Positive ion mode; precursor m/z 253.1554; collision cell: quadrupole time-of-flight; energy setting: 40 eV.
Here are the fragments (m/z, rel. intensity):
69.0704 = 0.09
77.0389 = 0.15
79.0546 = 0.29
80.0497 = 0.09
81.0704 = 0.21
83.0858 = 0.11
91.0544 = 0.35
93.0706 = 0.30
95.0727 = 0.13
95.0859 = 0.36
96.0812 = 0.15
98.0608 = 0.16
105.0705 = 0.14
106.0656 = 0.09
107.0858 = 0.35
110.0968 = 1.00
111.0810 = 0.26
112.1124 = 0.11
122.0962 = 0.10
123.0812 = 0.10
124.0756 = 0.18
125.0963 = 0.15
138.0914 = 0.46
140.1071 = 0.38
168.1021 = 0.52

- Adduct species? [M+H]+
- Write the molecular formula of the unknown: C13H20N2O3
- Deduced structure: O=C(NC1CC1)C(=O)N1CC(C)(C)C2COCC21
